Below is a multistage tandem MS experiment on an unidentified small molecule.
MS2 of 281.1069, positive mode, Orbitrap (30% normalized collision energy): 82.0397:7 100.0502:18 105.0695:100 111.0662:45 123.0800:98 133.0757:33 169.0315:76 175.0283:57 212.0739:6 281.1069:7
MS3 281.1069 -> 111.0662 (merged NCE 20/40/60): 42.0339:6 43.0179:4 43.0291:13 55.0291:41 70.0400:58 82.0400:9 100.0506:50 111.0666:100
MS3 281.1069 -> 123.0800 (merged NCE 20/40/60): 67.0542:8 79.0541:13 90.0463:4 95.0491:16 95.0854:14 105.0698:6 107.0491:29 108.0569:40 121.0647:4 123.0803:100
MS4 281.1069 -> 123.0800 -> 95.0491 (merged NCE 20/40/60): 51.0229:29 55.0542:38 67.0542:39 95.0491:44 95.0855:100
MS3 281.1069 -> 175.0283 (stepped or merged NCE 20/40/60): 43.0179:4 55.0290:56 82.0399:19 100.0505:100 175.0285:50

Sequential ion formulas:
C12H17N4O2S+ -(C8H10O2S)-> C4H7N4+
C12H17N4O2S+ -(C8H10)-> C4H7N4O2S+
Ion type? [M+H]+. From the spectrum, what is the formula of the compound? C12H16N4O2S. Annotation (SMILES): Cc1ccc(S(=O)(=O)N(C)Cc2ncn[nH]2)c(C)c1.
